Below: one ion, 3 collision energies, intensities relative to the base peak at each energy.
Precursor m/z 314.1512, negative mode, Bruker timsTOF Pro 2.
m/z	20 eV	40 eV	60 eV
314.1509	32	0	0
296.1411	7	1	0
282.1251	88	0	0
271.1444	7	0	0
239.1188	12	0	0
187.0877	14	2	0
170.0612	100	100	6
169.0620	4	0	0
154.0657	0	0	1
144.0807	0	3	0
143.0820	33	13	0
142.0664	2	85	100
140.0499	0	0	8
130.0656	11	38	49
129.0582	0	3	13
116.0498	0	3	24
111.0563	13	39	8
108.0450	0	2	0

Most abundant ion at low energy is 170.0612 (C11H8NO-); at high energy it is 142.0664 (C10H8N-).
adduct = [M-H]-
fragments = 282.1251 C16H16N3O2-, 239.1188 C15H15N2O-, 187.0877 C11H11N2O-, 170.0612 C11H8NO-, 143.0820 C6H11N2O2-, 142.0664 C10H8N-, 130.0656 C9H8N-, 129.0582 C9H7N-
formula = C17H21N3O3
smiles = COC1CC(C(N)=O)N(C(=O)Cn2c(C)cc3ccccc32)C1
